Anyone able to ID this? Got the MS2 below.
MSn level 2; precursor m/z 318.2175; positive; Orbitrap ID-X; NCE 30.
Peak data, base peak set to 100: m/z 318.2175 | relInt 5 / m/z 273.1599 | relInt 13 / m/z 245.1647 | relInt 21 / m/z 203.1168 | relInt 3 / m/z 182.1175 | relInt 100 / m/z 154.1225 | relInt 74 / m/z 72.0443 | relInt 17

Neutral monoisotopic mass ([M+H]+): 318.2175 - 1.0073 = 317.2102 Da
Of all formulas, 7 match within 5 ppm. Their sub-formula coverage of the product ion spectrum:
C18H27N3O2 -0.3 ppm, 99%
C8H25F2N9O2 +0.9 ppm, 59%
C13H28ClN7 +2.4 ppm, 9%
C15H28FN3O3 -3.9 ppm, 84%
C11H24FN9O +4.5 ppm, 51%
Formula C18H27N3O2 matches the most product ion signal (-0.3 ppm, 7 rings plus double bonds).
Top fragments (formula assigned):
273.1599 C16H21N2O2+, loss of dimethylamine or ethylamine (C2H7N)
245.1647 C15H21N2O+, loss of C3H7NO
203.1168 C12H15N2O+, loss of C6H13NO
182.1175 C10H16NO2+, loss of C8H12N2
154.1225 C9H16NO+, loss of C9H12N2O
72.0443 C3H6NO+, loss of C15H22N2O
Which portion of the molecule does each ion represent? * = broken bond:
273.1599 *C(=O)C1CCC(C(=O)Nc2cncc(C(C)C)c2)CC1
245.1647 *C1CCC(C(=O)Nc2cncc(C(C)C)c2)CC1
182.1175 *C(=O)C1CCC(C(=O)N(C)C)CC1
154.1225 *C1CCC(C(=O)N(C)C)CC1
Candidate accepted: CC(C)c1cncc(NC(=O)C2CCC(C(=O)N(C)C)CC2)c1, C18H27N3O2.
